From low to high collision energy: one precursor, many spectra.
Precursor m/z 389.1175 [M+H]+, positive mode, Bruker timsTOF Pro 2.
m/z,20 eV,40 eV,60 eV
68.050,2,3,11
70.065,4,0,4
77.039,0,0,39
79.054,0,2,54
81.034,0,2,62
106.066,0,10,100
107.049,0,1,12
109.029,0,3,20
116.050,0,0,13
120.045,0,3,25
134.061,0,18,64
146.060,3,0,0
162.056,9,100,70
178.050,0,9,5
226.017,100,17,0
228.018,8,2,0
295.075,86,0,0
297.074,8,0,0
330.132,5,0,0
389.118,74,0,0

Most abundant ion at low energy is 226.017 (C9H8NO4S+); at high energy it is 106.066 (C7H8N+).
Formula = C19H20N2O5S
Smiles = O=C1NCCOc2ccc(S(=O)(=O)N3CCC(Oc4ccccc4)C3)cc21
Name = 7-{[(3R)-3-phenoxypyrrolidin-1-yl]sulfonyl}-2,3,4,5-tetrahydro-1,4-benzoxazepin-5-one
